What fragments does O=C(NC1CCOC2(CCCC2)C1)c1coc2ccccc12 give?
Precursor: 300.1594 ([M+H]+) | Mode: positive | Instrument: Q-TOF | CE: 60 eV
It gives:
- BIG PEAKS (30-100%): 89.0390 / 145.0286
- MID-SIZE PEAKS (5-30%): 77.0392 / 79.0545 / 91.0547 / 93.0704 / 95.0856 / 117.0338
